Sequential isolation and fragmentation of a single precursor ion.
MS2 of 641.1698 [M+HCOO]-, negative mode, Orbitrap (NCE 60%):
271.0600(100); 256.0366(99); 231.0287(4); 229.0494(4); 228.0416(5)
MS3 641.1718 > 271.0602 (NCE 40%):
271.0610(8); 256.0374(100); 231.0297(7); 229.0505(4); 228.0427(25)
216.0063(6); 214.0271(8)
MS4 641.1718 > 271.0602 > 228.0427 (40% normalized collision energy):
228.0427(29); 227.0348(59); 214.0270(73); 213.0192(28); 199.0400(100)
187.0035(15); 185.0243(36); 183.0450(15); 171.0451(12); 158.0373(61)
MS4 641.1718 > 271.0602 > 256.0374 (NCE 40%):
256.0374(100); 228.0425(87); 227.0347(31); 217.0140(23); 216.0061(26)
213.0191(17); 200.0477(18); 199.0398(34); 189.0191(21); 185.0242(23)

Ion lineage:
C28H33O17- -(C13H22O12)-> C15H11O5- -(C2H3O)-> C13H8O4-
C28H33O17- -(C13H22O12)-> C15H11O5- -(CH3)-> C14H8O5-
Give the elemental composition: C27H32O15
Identify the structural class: Organoheterocyclic compounds / Naphthopyrans
Anyone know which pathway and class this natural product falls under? Polyketides; Xanthones
Best-matching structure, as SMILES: COc1cc(OC2OC(COC3OC(CO)C(O)C(O)C3O)C(O)C(O)C2O)c2c(c1)cc(O)c1c(=O)cc(C)oc12
Assigned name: Isorubrofusarin-6-O-|A-gentiobioside
Which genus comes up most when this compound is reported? Senna
